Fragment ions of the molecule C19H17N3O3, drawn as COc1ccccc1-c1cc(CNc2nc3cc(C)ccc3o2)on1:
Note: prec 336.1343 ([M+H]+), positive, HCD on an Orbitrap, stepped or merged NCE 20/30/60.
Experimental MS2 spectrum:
79.054 11 C6H7+
91.054 14 C7H7+
95.049 8 C6H7O+
107.049 18 C7H7O+
133.052 10 C8H7NO+
134.060 13 C8H8NO+
146.060 50 C9H8NO+
148.076 10 C9H10NO+
160.076 10 C10H10NO+
161.071 100 C9H9N2O+
174.055 30 C10H8NO2+
175.087 34 C10H11N2O+
188.071 9 C11H10NO2+
203.081 55 C11H11N2O2+
255.113 9
336.134 60 C19H18N3O3+
